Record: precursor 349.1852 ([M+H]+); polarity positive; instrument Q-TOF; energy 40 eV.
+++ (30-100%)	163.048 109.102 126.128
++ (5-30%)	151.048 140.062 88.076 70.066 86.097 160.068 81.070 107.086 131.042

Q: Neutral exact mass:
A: 348.1773
Q: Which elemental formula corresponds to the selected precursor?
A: C15H24F3N4O2+
Q: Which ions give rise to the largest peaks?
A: 163.048 C6H6F3N2+; 151.048 C5H6F3N2+; 140.062 C6H7FN3+; 126.128 C8H16N+; 109.102 C8H13+
Q: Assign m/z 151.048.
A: C5H6F3N2+
Q: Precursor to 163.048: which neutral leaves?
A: C9H18N2O2
Q: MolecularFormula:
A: C15H23F3N4O2
Q: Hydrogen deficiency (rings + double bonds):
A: 5
Q: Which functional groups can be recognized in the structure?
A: urea, pyrazole, trifluoromethyl
Q: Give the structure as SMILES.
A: Cn1cc(CNC(=O)NC2CC(C)(C)OC2(C)C)c(C(F)(F)F)n1
